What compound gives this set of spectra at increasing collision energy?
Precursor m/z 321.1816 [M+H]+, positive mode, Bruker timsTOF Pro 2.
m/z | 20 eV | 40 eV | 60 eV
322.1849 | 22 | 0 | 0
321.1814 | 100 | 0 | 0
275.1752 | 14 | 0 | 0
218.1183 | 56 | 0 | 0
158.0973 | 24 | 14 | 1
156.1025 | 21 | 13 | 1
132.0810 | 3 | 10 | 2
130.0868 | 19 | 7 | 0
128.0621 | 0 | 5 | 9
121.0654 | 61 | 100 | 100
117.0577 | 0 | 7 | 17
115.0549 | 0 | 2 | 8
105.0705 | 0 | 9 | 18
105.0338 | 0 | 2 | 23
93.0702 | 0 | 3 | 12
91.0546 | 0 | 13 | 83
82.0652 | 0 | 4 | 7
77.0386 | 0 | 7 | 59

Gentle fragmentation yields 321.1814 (C17H25N2O4+) as the main ion, while stronger fragmentation makes 121.0654 (C8H9O+) the main ion.
Peak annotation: 275.1752 C16H23N2O2+, 218.1183 C13H16NO2+, 158.0973 C11H12N+, 156.1025 C8H14NO2+, 130.0868 C6H12NO2+, 121.0654 C8H9O+, 117.0577 C8H7N+, 105.0705 C8H9+. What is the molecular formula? C17H24N2O4. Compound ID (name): 2-{ethyl[3-(2-methoxy-2-phenylacetamido)cyclobutyl]amino}acetic acid. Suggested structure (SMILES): CCN(CC(=O)O)C1CC(NC(=O)C(OC)c2ccccc2)C1.
